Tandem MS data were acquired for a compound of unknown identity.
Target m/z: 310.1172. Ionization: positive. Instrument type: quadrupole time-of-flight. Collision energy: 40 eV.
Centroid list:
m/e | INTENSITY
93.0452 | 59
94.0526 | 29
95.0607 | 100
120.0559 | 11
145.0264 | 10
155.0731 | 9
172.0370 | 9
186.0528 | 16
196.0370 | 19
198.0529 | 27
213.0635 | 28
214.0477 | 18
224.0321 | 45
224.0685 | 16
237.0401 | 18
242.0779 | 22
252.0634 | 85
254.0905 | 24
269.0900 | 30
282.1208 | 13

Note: [M+H]+ assumed; M = 310.1172 - 1.0073 = 309.1099 Da.
Exam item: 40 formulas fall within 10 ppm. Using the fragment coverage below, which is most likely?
C10H20N3O6P +3.1 ppm, 92%
C15H14F3N3O +3.3 ppm, 94%
C13H11N9O +4.1 ppm, 94%
Fragment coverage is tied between C15H14F3N3O and C13H11N9O; the assignment is C15H14F3N3O (+3.3 ppm, RDBE 9).
Assigned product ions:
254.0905 C12H11F3N3+, loss of C3H4O
214.0477 C10H7F3NO+, loss of C5H8N2
198.0529 C10H7F3N+, loss of C5H8N2O
196.0370 C10H5F3N+, loss of C5H10N2O
95.0607 C5H7N2+, loss of C10H8F3NO
94.0526 C5H6N2+, loss of C10H9F3NO
93.0452 C5H5N2+, loss of C10H10F3NO
The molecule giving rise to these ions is CCN(C(=O)c1ccnc(C)n1)c1ccc(C(F)(F)F)cc1 (C15H14F3N3O).
